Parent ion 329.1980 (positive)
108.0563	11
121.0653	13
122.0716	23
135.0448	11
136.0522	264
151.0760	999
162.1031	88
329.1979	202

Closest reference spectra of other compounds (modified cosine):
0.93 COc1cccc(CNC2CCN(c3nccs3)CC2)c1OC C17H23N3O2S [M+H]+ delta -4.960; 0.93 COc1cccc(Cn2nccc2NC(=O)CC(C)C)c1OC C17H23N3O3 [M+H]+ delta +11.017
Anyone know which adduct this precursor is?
[M+H]+
Anyone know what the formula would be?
C18H24N4O2
Peak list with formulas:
162.1031 C9H12N3+; 151.0760 C9H11O2+
Identify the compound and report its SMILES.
COc1cccc(CNC2CCN(c3ncccn3)CC2)c1OC
Name:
N-[(2,3-dimethoxyphenyl)methyl]-1-(pyrimidin-2-yl)piperidin-4-amine
Which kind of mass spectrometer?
Bruker timsTOF Pro 2
CE:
20 eV
Collision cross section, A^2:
181.8
